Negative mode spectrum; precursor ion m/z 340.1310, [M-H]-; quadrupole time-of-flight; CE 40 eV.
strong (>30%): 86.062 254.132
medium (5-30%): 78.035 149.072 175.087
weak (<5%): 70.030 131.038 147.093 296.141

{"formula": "C18H19N3O4", "groups": "carboxylic acid, amide, benzene ring, pyridine", "smiles": "c1nc(C(=O)O)ccc1C(=O)Nc1ccccc1CN(CC)C(C)=O"}
